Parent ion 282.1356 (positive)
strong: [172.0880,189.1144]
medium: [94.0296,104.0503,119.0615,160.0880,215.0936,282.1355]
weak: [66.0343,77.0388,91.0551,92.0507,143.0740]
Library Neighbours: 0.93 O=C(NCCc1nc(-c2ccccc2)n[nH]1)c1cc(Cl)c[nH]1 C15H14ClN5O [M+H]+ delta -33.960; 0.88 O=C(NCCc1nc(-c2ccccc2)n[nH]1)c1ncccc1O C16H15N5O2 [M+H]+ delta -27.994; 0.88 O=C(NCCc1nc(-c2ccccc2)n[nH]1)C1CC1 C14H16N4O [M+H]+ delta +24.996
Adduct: [M+H]+
Neutral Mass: 281.1277
Formula: C15H15N5O
Fragments: 215.0936 C11H11N4O+, 189.1144 C10H13N4+, 172.0880 C10H10N3+, 160.0880 C9H10N3+, 119.0615 C7H7N2+, 94.0296 C5H4NO+, 77.0388 C6H5+
Groups: amide; benzene ring
Smiles: O=C(NCCc1nc(-c2ccccc2)n[nH]1)c1ccc[nH]1
Name: N-[2-(3-phenyl-1H-1,2,4-triazol-5-yl)ethyl]-1H-pyrrole-2-carboxamide
Instrument: Bruker timsTOF Pro 2
Collision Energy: stepped 20/40/60 eV
Ccs: 166.4
